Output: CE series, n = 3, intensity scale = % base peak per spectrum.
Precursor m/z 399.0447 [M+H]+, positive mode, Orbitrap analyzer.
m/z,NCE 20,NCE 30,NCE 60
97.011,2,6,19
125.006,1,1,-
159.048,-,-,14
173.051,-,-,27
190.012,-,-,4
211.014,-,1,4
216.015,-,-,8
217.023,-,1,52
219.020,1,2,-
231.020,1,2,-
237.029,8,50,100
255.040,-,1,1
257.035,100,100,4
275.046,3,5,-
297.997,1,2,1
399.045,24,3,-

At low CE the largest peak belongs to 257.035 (C11H8F3N2S+); by high CE, 237.029 (C11H7F2N2S+) is largest.
1. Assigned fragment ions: 257.035 C11H8F3N2S+, 237.029 C11H7F2N2S+, 217.023 C11H6FN2S+, 97.011 C5H5S+
2. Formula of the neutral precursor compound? C17H13F3N2O2S2
3. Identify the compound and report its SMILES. c1ccsc1CC(=O)OC1CN(c2nc3c(C(F)(F)F)cccc3s2)C1
